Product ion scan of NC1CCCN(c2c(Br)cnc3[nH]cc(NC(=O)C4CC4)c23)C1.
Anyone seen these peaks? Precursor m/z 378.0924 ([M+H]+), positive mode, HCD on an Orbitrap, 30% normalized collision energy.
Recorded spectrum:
tall (>30%): 69.033 [C4H5O+], 293.040 [C12H14BrN4+], 361.066 [C16H18BrN4O+]
medium (5-30%): 213.114 [C12H13N4+], 238.993 [C8H8BrN4+], 282.148 [C16H18N4O+]
short (<5%): 201.114 [C11H13N4+], 265.008 [C10H10BrN4+], 269.140 [C15H17N4O+], 307.020 [C12H12BrN4O+]
